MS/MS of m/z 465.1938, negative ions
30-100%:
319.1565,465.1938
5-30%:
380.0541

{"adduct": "[M-H]-", "formula": "C28H26N4O3", "fragments": "319.1565 C19H19N4O-", "smiles": "O=C(Nc1cccc(C(=O)N2CCC(c3c[nH]c4ncccc34)CC2)c1)C1Cc2ccccc2O1", "instrument": "Orbitrap ID-X", "collision_energy": "NCE 20%"}
